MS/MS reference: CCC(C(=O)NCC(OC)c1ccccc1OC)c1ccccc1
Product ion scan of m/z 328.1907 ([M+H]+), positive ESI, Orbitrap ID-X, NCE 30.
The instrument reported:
• (91.0539,15) [C7H7+]
• (119.0852,45) [C9H11+]
• (150.0912,100) [C9H12NO+]
